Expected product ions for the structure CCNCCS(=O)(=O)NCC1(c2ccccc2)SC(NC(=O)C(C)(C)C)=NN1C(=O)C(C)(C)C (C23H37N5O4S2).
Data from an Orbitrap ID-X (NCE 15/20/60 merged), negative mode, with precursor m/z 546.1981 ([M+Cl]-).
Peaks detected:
peak_list = [(125.0715, 1.000), (224.1398, 0.066), (510.2197, 0.667)]
